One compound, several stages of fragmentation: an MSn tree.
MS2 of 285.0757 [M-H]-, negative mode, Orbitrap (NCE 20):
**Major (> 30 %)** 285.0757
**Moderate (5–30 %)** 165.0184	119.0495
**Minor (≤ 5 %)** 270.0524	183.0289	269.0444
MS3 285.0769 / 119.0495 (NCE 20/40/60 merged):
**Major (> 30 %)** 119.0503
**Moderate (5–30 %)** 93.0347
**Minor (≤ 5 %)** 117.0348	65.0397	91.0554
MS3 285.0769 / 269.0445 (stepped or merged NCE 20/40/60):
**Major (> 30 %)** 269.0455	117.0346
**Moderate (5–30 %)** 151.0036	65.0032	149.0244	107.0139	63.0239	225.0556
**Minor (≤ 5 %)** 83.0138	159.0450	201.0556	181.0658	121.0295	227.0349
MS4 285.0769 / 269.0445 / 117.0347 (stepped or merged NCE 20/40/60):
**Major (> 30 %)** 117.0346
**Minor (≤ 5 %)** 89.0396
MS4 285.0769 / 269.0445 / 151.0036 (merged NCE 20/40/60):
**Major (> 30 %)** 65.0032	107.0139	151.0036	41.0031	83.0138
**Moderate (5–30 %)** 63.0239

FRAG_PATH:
C16H13O5-, minus C8H6O4 gives C8H7O-
C16H13O5-, minus CH4 gives C15H9O5-, minus C7H4O4 gives C8H5O-
C16H13O5-, minus CH4 gives C15H9O5-, minus C8H6O gives C7H3O4-
FORMULA: C16H14O5
NAME: Helichrysetin
SMILES: COc1cc(O)cc(O)c1C(=O)C=Cc1ccc(O)cc1
